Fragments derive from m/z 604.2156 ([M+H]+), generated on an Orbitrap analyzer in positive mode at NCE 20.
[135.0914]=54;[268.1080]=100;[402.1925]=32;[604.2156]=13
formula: C32H28F3N5O4
precursor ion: C32H29F3N5O4+
fragments: 402.1925 C23H24N5O2+; 268.1080 C15H14N3O2+; 135.0914 C8H11N2+
rdbe: 20
smiles: n1(-c2ccc(OCC)cc2)c(C(C)N(Cc2cccnc2)C(=O)Cc2ccc(OC(F)(F)F)cc2)nc2ncccc2c1=O
